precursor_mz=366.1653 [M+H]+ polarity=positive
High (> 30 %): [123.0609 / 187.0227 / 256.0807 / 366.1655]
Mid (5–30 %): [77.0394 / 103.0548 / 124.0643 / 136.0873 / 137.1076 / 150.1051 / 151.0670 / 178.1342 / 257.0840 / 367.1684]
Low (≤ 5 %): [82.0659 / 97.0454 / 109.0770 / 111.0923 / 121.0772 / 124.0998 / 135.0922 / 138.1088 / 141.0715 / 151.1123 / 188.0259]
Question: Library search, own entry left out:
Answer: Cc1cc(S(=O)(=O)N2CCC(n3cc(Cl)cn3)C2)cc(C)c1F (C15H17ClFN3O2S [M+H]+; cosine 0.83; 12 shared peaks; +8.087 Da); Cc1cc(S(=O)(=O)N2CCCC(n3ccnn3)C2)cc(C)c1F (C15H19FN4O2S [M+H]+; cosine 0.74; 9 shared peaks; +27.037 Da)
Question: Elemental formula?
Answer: C18H24FN3O2S
Question: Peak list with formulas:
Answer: 256.0807 C12H15FNO2S+, 187.0227 C8H8FO2S+, 178.1342 C10H16N3+, 137.1076 C8H13N2+, 136.0873 C7H10N3+, 124.0998 C7H12N2+, 123.0609 C8H8F+, 103.0548 C8H7+
Question: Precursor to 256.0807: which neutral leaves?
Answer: C6H10N2
Question: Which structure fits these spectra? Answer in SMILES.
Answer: Cc1cc(S(=O)(=O)N2CCCC2c2c(C)nn(C)c2C)cc(C)c1F
Question: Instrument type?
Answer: Bruker timsTOF Pro 2
Question: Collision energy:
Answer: stepped 20/40/60 eV
Question: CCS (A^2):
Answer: 187.5
